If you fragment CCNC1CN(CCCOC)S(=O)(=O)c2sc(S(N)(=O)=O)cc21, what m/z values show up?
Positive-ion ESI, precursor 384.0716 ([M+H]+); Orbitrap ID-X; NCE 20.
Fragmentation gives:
46.0651 100 C2H8N+
71.0490 12 C4H7O+
163.0449 12
195.0711 14
210.0583 5
214.9944 3 C7H7N2O2S2+
217.0100 36 C7H9N2O2S2+
258.0250 31 C10H12NO3S2+
275.0516 23 C10H15N2O3S2+
278.9561 10 C7H7N2O4S3+
280.9717 52 C7H9N2O4S3+
306.9874 32 C9H11N2O4S3+
339.0134 4 C10H15N2O5S3+
384.0714 21 C12H22N3O5S3+
